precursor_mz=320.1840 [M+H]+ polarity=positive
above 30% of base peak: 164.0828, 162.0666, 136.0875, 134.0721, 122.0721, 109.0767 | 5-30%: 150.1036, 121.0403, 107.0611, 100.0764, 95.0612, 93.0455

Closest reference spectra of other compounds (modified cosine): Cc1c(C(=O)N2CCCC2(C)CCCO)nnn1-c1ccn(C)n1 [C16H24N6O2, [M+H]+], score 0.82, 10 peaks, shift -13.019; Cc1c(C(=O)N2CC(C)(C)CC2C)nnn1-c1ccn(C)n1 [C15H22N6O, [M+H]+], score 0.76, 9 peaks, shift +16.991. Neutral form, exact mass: 319.1757. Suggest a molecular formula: C14H21N7O2. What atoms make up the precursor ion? C14H22N7O2+. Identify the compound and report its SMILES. Cc1c(C(=O)N2CC(O)C(N(C)C)C2)nnn1-c1ccn(C)n1. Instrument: Bruker timsTOF Pro 2. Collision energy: 40 eV.
